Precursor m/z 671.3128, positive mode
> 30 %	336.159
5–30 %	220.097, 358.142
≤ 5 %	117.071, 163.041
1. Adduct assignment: [2M+H]+
2. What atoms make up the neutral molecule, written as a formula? C21H21NO3
3. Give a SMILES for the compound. O=C(O)Cc1cccc(C(=O)N(C2CC2)C2CCc3ccccc32)c1
4. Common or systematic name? 2-{3-[cyclopropyl(2,3-dihydro-1H-inden-1-yl)carbamoyl]phenyl}acetic acid
5. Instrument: Bruker timsTOF Pro 2
6. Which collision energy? 20 eV
7. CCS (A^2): 251.1
